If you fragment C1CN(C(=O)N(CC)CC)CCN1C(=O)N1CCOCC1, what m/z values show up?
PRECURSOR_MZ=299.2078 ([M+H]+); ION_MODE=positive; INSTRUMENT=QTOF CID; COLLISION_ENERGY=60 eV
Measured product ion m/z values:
70.0289:592 72.0447:999 100.0759:160 114.0548:138
CCS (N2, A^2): 166.2
